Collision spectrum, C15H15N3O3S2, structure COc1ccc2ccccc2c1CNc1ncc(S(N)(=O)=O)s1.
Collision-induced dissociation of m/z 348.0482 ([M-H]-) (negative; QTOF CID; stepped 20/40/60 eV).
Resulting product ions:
(79.981) 100
(176.967) 93
(348.048) 80
(112.982) 28
(284.062) 16
(95.979) 10
(113.005) 4
(211.088) 3
